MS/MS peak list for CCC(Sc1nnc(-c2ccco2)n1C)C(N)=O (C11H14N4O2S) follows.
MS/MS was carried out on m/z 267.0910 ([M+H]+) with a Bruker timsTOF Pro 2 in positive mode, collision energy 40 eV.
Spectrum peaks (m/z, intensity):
81.0448: 4% / 82.0411: 4% <C3H4N3+> / 94.0289: 32% / 95.0602: 4% / 96.0680: 5% / 108.0447: 33% / 109.0435: 7% / 121.0405: 4% / 124.0632: 3% / 150.0667: 9% <C7H8N3O+> / 154.0434: 5% <C6H8N3S+> / 180.0233: 5% <C7H6N3OS+> / 181.0312: 28% / 182.0390: 100% <C7H8N3OS+> / 184.0366: 7% / 222.0702: 35% <C10H12N3OS+>
CCS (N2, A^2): 155.1
